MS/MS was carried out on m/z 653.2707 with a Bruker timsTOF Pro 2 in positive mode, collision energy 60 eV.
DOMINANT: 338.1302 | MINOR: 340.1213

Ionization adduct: [2M+Na]+
Assigned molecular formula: C17H21N3OS
Composition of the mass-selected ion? C34H42N6NaO2S2+
